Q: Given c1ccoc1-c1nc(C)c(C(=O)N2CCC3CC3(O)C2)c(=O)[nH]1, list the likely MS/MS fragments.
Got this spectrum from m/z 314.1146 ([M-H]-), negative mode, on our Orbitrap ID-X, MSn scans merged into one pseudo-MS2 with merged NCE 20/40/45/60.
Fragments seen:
idx	m/z (Th)	abundance	annotation
1	314.1141	100	C16H16N3O4-
2	175.0512	46	C9H7N2O2-
3	201.0305	42	C10H5N2O3-
4	213.0544	40	C11H7N3O2-
5	214.0622	26	C11H8N3O2-
6	296.1038	19	C16H14N3O3-
7	147.0563	19	C8H7N2O-
8	92.0141	12	C5H2NO-
9	41.9983	10	CNO-
10	65.9984	9
11	146.0482	8	C8H6N2O-
12	64.0191	7	C4H2N-
13	221.0926	6
14	240.0776	6	C13H10N3O2-
15	159.0562	5	C9H7N2O-
16	94.0297	5	C5H4NO-
